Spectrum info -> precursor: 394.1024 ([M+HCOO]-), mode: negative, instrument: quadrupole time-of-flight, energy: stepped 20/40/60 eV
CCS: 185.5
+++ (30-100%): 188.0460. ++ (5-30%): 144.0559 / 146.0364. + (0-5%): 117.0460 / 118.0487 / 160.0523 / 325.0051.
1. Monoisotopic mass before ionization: 349.1038
2. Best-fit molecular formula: C17H14F3N3O2
3. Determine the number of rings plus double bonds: 11
4. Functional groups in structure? alcohol, benzene ring, pyridine, pyrimidine, trifluoromethyl
5. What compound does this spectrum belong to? 3-{2-hydroxy-3-[2-(trifluoromethyl)phenyl]propyl}-3H,4H-pyrido[3,4-d]pyrimidin-4-one
6. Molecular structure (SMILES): O=c1c2ccncc2ncn1CC(O)Cc1ccccc1C(F)(F)F
